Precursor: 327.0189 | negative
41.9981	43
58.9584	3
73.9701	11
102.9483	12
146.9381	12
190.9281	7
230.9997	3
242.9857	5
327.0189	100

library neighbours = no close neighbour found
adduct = [M-H]-
formula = C11H12ClF3N2O2S
precursor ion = C11H11ClF3N2O2S-
fragments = 230.9997 C8H8ClN2O2S-, 41.9981 CNO-
diagnostic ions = 41.9981 = cyanate
smiles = O=C(c1s[nH]c(=O)c1Cl)N(CCC(F)(F)F)CC1CC1
instrument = Orbitrap ID-X
collision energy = NCE 20/45/60 merged
